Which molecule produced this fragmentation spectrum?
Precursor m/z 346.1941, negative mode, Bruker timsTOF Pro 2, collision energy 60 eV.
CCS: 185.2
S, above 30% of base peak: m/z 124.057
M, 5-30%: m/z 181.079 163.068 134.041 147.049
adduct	[M-H]-
formula	C19H26FN3O2
smiles	Cc1ccc(F)cc1NC(=O)CNC(=O)NC(C)C1CC2CCC1C2
